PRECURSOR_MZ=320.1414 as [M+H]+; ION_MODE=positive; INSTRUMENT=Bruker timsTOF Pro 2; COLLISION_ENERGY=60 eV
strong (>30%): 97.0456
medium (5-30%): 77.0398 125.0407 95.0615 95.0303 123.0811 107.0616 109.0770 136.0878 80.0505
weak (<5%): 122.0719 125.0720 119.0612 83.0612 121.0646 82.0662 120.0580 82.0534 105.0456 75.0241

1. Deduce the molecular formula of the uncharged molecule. C16H18FN3O3
2. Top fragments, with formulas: 125.0407 C7H6FO+, 97.0456 C6H6F+, 95.0303 C6H4F+
3. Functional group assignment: carboxylic acid, tertiary amine, benzene ring, morpholine, pyrazole, aryl fluoride
4. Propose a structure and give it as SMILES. Cn1cc(C2CN(C(C(=O)O)c3ccc(F)cc3)CCO2)cn1
